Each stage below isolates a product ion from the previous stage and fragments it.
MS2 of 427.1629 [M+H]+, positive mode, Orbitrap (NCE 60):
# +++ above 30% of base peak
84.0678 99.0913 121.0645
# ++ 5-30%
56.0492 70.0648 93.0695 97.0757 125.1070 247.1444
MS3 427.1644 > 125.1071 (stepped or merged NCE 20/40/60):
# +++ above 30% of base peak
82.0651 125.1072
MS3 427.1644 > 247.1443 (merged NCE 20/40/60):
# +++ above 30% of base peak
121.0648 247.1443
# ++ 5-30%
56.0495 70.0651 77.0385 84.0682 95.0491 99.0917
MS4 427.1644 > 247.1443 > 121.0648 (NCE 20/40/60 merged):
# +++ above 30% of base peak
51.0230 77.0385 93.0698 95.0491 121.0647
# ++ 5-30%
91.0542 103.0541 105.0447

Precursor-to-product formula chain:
C21H24ClN6O2+ -(C14H11ClN4O2)-> C7H13N2+
C21H24ClN6O2+ -(C7H5ClN4)-> C14H19N2O2+ -(C6H10N2O)-> C8H9O+
FORMULA: C21H23ClN6O2
SMILES: CC(Oc1ccccc1)C(=O)N1CCN(Cc2nnnn2-c2ccc(Cl)cc2)CC1
